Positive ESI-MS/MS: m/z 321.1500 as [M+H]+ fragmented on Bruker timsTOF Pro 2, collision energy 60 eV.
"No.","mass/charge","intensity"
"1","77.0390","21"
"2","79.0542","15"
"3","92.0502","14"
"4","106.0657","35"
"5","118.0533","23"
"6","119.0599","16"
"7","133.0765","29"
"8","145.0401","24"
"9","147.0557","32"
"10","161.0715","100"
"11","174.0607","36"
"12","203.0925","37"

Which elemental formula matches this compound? C14H20N6OS
Elucidated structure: CC(C)c1nsc(NCC2CCn3ncc(C(N)=O)c3C2)n1
